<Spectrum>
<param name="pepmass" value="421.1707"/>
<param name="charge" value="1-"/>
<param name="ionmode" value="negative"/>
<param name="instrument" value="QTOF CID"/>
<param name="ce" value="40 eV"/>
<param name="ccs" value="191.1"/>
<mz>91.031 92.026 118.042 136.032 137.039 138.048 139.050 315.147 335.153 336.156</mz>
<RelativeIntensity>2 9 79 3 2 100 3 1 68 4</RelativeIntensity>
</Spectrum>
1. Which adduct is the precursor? [M+HCOO]-
2. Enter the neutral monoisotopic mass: 376.1722
3. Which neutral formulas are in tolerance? C16H23F3N4O3 (+0.7 ppm), C21H29ClN2S (-4.0 ppm), C17H32Cl2F2O2 (-6.0 ppm); 87 CHNOPSFCl formulas within 10 ppm
4. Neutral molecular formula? C16H23F3N4O3
5. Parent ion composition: C17H24F3N4O5-
6. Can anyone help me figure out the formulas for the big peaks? 335.153 C16H20FN4O3-, 138.048 C6H5FN3-, 118.042 C6H4N3-
7. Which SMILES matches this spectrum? CC1CN(C(=O)NCc2nccn2CC(F)(F)F)CC2(CCOC2C)O1
